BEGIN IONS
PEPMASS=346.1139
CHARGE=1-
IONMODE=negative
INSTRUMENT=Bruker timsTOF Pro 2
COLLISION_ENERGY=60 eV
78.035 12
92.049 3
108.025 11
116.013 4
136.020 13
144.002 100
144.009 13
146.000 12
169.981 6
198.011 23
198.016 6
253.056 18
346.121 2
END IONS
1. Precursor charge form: [M-H]-
2. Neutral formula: C18H19ClFN3O
3. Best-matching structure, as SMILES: O=C(Nc1ccc(F)c(Cl)c1)C1CCN(Cc2ccncc2)CC1
